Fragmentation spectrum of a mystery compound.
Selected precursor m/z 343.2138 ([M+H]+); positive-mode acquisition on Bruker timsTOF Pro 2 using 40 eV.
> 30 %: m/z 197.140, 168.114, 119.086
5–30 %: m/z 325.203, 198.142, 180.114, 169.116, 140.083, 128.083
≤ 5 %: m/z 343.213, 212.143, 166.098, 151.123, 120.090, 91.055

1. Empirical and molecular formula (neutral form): C19H26N4O2
2. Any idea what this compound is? 2-(2,5-dimethylphenyl)-1-{3-[5-(hydroxymethyl)-4-methyl-4H-1,2,4-triazol-3-yl]piperidin-1-yl}ethan-1-one
3. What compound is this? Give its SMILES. C(O)c1nnc(C2CCCN(C(=O)Cc3cc(C)ccc3C)C2)n1C
